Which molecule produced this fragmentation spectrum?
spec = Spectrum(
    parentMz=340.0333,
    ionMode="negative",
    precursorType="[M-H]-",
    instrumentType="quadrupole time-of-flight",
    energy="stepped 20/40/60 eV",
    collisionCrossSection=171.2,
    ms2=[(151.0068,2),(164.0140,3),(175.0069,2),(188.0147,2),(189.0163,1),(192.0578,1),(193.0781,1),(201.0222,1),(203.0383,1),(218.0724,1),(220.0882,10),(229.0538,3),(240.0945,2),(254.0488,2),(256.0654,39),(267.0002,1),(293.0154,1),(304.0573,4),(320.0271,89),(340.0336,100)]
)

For [M-H]- the neutral molecule weighs 340.0333 + 1.0073 = 341.0406.
Formula: C14H13ClFN3O2S, +1.4 ppm, RDBE 9 (one of 106 candidates at 10 ppm).
Given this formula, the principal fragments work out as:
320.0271 C14H11ClN3O2S-, loss of hydrogen fluoride (FH)
304.0573 C14H11FN3O2S-, loss of hydrogen chloride (ClH)
Substructure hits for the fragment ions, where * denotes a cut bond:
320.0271 *c1cccc(Cl)c1S(=O)(=O)Nc1cnc2c(n1)CCCC2
304.0573 *c1cccc(F)c1S(=O)(=O)Nc1cnc2c(n1)CCCC2
Match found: C14H13ClFN3O2S / O=S(=O)(Nc1cnc2c(n1)CCCC2)c1c(F)cccc1Cl
